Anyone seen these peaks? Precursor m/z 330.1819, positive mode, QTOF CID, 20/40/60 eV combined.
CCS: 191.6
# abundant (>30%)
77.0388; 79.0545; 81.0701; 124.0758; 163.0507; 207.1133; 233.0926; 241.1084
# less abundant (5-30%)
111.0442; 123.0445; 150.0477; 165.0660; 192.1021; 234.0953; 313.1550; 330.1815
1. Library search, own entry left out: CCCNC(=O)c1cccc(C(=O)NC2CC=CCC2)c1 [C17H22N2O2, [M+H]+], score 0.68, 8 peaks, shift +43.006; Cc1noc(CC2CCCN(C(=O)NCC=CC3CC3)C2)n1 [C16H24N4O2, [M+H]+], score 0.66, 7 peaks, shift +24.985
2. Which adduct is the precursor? [M+H]+
3. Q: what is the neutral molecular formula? C18H23N3O3
4. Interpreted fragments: 233.0926 C12H13N2O3+, 207.1133 C11H15N2O2+, 163.0507 C8H7N2O2+
5. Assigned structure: CCCOc1ccc(-c2noc(C3CC(N)C4CC34)n2)cc1OC
